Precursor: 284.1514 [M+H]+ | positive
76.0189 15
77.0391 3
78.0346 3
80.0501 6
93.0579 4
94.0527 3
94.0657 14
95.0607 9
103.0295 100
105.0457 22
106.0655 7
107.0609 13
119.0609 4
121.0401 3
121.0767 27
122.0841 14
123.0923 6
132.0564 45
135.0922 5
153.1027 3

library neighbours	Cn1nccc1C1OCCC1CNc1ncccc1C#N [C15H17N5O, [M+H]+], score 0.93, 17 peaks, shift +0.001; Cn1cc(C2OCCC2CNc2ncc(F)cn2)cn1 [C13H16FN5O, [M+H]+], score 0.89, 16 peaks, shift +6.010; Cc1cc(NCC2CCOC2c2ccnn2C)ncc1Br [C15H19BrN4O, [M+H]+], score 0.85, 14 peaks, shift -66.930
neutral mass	283.1433
formula	C15H17N5O
smiles	Cn1nccc1C1OCCC1CNc1ccc(C#N)cn1
instrument	Bruker timsTOF Pro 2
collision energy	60 eV
ccs	167.8
